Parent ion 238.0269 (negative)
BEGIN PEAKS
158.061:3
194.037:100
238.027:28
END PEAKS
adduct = [M-H]-
neutral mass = 239.0349
candidate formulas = C9H6FN3O4 (-0.2 ppm), C11H10ClNO3 (-3.1 ppm), C12H5N3O3 (+4.5 ppm); 9 CHNOPSFCl formulas within 5 ppm
formula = C11H10ClNO3
fragments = 194.037 C10H9ClNO-; 158.061 C10H8NO-
smiles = O=C(O)c1ccc(Cl)c(N2CCCC2=O)c1
instrument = Orbitrap ID-X
collision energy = 20% (normalized)
